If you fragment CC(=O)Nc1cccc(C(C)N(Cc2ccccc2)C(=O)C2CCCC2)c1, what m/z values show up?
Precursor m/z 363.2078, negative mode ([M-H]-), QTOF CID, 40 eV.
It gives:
160.0767 999
202.1238 526
118.0664 287
162.0921 93
363.2091 58
120.0816 24
Collision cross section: 195.2
